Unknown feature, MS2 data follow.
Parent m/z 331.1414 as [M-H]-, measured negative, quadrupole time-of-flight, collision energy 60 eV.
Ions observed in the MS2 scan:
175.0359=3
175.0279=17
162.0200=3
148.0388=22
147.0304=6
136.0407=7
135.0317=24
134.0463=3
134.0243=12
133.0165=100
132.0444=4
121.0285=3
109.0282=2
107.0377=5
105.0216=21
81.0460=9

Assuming [M-H]-, subtracting the adduct gives 331.1414 + 1.0073 = 332.1487 Da for the neutral.
49 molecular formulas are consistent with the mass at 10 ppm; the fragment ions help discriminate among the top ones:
C16H20N4O4 +0.7 ppm, 99%
C13H21FN4O5 -2.8 ppm, 99%
C10H21N8O3P +3.8 ppm, 99%
C14H25N2O5P -4.3 ppm, 99%
C14H17FN8O -6.8 ppm, 99%
Equal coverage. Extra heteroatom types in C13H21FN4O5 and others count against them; C16H20N4O4 stands (+0.7 ppm, RDBE 9).
Sub-formulas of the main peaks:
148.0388 C8H6NO2-, loss of C8H13N3O2
136.0407 C7H6NO2-, loss of C9H13N3O2
134.0243 C7H4NO2-, loss of C9H15N3O2
132.0444 C8H6NO-, loss of C8H13N3O3
81.0460 C4H5N2-, loss of C12H14N2O4
Annotation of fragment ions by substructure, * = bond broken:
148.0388 *c1ccc(OCC(N)=O)c(*)c1
132.0444 *NCc1ccc(*)c(OC)c1
81.0460 *n1cc(C)cn1
Name: 2-(2-methoxy-4-{[2-(4-methyl-1H-pyrazol-1-yl)acetamido]methyl}phenoxy)acetamide; Formula: C16H20N4O4; SMILES: COc1cc(CNC(=O)Cn2cc(C)cn2)ccc1OCC(N)=O
